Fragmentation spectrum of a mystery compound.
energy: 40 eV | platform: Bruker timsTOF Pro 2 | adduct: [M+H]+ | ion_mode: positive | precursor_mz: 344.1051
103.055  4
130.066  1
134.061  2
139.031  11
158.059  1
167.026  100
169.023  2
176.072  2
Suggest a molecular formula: C19H18ClNO3
Structure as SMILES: c1c(C)c(C)cc(C(=O)Nc2ccc(C3CC3C(=O)O)cc2)c1Cl
